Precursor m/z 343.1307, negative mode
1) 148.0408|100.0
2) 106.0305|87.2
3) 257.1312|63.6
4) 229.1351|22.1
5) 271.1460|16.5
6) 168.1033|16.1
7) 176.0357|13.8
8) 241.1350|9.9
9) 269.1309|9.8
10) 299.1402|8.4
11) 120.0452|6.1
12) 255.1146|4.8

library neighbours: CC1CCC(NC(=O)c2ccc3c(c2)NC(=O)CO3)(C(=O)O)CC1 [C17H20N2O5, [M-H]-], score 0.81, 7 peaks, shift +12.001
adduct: [M-H]-
formula: C18H20N2O5
smiles: O=C1COc2cc(C(=O)N3C(C(=O)O)CC4CCCCC43)ccc2N1
instrument: Bruker timsTOF Pro 2
collision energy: 40 eV
ccs: 185.8
